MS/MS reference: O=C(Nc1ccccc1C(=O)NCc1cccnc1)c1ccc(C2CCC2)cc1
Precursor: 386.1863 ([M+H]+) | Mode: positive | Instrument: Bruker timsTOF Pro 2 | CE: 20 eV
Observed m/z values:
- 5 to 30%: 386.187
- over 30%: 109.077 159.081 278.118
CCS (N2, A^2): 191.4
